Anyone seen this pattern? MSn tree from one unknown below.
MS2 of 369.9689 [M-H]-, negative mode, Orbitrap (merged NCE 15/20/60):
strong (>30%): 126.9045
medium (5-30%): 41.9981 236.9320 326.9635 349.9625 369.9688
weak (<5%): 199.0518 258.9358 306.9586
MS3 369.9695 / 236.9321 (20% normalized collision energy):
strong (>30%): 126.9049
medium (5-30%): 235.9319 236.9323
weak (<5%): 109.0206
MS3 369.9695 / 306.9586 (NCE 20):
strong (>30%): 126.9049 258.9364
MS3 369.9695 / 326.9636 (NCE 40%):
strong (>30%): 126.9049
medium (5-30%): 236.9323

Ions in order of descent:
C9H10FIN3O4-, minus C4H7NO4 gives C5H3FIN2-
C9H10FIN3O4-, minus CH2FNO gives C8H8IN2O3-
C9H10FIN3O4-, minus CHNO gives C8H9FIN2O3-
Question: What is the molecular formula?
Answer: C9H11FIN3O4
Question: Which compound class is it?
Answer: Nucleosides, nucleotides, and analogues > Pyrimidine nucleosides > Pyrimidine 2-deoxyribonucleosides
Question: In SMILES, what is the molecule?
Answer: Nc1nc(=O)n(C2OC(CO)C(O)C2F)cc1I
Question: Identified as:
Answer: Fiacitabine
